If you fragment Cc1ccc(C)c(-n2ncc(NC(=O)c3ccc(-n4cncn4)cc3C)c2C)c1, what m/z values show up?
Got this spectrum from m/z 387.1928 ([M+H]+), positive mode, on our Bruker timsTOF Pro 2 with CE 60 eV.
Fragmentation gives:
abundant (> 30 %):
104.0500 132.0454 186.0668 159.0572
less abundant (5–30 %):
158.0723 131.0618 77.0393 78.0349
